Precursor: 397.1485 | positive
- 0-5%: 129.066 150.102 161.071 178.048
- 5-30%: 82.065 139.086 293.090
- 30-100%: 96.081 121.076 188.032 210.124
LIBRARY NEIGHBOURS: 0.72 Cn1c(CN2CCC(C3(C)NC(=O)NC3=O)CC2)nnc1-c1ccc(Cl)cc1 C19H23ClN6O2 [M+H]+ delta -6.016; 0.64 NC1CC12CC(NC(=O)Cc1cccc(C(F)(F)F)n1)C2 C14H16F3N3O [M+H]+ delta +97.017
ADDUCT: [M+H]+
FORMULA: C18H19F3N4O3
SMILES: COCc1nnc(C23CCC2CCN3C(=O)Cc2cc(C(F)(F)F)ccn2)o1
INSTRUMENT: Orbitrap ID-X
COLLISION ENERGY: NCE 30%
